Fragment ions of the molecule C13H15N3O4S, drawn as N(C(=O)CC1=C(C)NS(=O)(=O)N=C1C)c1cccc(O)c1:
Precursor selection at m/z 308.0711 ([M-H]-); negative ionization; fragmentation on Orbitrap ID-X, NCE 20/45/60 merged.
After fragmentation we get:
- Big peaks [>30%]: 308.071 [C13H14N3O4S-]
- Mid-size peaks [5-30%]: 63.962 [O2S-] 77.965 [NO2S-] 108.045 [C6H6NO-] 134.024 [C7H4NO2-] 171.023 [C6H7N2O2S-] 173.038 [C6H9N2O2S-] 199.018 [C7H7N2O3S-]
- Small peaks [<5%]: 67.018 68.050 [C4H6N-] 94.029 [C5H4NO-] 159.023 [C5H7N2O2S-]
